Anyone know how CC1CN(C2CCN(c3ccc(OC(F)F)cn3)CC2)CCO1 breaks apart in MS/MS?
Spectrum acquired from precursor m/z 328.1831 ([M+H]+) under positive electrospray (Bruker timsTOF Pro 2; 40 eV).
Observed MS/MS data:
123.0562|4
173.0527|100 C7H7F2N2O+
199.0683|12 C9H9F2N2O+
227.0995|21 C11H13F2N2O+
